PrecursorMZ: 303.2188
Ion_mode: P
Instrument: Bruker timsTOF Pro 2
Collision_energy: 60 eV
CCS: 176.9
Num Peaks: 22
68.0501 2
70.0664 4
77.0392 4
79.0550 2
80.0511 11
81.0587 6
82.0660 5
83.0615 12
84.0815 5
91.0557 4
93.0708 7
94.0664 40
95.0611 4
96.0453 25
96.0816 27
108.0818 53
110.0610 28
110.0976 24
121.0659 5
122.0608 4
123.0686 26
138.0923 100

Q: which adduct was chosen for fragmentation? [M+H]+. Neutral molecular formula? C17H26N4O. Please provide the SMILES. Cc1nc(C(C)C)oc1CN1CCCCC1c1ccnn1C. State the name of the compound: 2-(1-methyl-1H-pyrazol-5-yl)-1-{[4-methyl-2-(propan-2-yl)-1,3-oxazol-5-yl]methyl}piperidine.
